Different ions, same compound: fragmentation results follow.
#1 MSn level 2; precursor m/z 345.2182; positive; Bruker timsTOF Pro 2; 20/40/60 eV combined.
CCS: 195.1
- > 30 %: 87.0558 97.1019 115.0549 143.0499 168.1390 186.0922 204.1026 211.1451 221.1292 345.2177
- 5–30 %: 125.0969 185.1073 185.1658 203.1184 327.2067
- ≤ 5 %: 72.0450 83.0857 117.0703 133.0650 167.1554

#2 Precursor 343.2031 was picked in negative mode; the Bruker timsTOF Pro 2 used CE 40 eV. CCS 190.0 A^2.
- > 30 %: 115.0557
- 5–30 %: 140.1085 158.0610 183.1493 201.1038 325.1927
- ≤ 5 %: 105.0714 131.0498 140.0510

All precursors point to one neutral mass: 344.2109 from 345.2182 as [M+H]+, 344.2104 from 343.2031 as [M-H]-.
Molecular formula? C20H28N2O3
Determine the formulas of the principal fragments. from the [M-H]- precursor, 325.1927 C20H25N2O2-, 201.1038 C12H13N2O-, 183.1493 C10H19N2O-, 140.1085 C8H14NO-, 115.0557 C9H7-
Which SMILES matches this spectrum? O=C(CC1CCCCC1)NCCNC(=O)C1(O)Cc2ccccc2C1
